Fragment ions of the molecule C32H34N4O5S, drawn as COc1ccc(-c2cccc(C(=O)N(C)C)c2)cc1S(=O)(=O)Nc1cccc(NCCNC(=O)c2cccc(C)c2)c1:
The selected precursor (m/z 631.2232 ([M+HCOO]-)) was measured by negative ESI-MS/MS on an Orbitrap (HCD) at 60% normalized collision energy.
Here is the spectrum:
above 30% of base peak: 358.155 422.117 224.107 268.144 107.061
5-30%: 134.061 255.089 160.076 239.094 240.102 436.132 343.131 392.105 344.139 327.137 328.144 331.143 287.979 329.128
